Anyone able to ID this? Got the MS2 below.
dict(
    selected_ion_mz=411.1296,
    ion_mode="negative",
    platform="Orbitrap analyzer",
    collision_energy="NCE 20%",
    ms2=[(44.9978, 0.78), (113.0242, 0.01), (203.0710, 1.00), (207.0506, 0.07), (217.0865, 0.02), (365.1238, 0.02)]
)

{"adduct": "[M+HCOO]-", "neutral_mass": "366.1315", "precursor_ion": "C19H23O10-", "formula": "C18H22O8", "smiles": "C=C(C)C1Cc2cc(C(=O)OC3OC(CO)C(O)C(O)C3O)ccc2O1"}
